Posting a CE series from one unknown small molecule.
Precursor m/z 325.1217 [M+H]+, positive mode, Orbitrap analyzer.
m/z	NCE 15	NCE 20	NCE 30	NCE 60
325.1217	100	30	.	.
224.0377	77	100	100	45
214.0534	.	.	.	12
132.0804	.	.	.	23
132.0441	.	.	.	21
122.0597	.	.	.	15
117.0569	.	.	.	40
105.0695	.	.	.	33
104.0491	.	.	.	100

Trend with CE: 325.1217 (C15H21N2O4S+) dominant early, 104.0491 (C7H6N+) dominant late.
FRAGMENTS	224.0377 C10H10NO3S+, 132.0804 C9H10N+, 132.0441 C8H6NO+, 117.0569 C8H7N+, 104.0491 C7H6N+
FORMULA	C15H20N2O4S
SMILES	CC1CN(C(=O)c2cccc(N3CCCS3(=O)=O)c2)CCO1
